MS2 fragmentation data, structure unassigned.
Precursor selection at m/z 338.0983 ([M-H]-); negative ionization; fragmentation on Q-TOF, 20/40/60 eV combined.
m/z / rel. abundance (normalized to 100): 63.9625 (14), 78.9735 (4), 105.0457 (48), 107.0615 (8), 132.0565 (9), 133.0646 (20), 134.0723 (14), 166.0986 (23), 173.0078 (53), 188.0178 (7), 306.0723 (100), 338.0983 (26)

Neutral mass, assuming [M-H]-: 338.0983 + 1.0073 = 339.1056 Da.
Taking C15H18FN3O3S from the 73 candidates at 10 ppm (+0.8 ppm error, RDBE 8).
Consistent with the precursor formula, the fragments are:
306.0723 C14H13FN3O2S-, loss of methanol (CH4O)
173.0078 C7H6FO2S-, loss of C8H11N3O
166.0986 C8H12N3O-, loss of C7H5FO2S
134.0723 C7H8N3-, loss of C8H9FO3S
105.0457 C6H5N2-, loss of C9H12FNO3S
Structural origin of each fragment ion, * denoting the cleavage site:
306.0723 *C1CC(c2ncc[nH]2)N(S(=O)(=O)Cc2ccc(F)cc2)C1
173.0078 *S(=O)(=O)Cc1ccc(F)cc1
166.0986 *N1CC(OC)CC1c1ncc[nH]1
134.0723 *C1CC(c2ncc[nH]2)N(*)C1
Compound: 2-[(2S,4R)-1-[(4-fluorophenyl)methanesulfonyl]-4-methoxypyrrolidin-2-yl]-1H-imidazole. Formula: C15H18FN3O3S. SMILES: O=S(=O)(Cc1ccc(F)cc1)N1CC(OC)CC1c1ncc[nH]1.
